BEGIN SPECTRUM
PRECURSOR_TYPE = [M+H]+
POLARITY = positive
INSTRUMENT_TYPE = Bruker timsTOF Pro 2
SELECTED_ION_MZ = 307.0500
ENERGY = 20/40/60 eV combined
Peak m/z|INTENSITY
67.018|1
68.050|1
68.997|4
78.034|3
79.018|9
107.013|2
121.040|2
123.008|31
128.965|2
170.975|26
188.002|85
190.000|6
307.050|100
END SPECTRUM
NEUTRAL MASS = 306.0423
PRECURSOR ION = C12H11N4O4S+
FORMULA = C12H10N4O4S
GROUPS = sulfonamide; pyridine; furan
SMILES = c1(-c2nc(-c3ccccn3)no2)cc(S(N)(=O)=O)c(C)o1
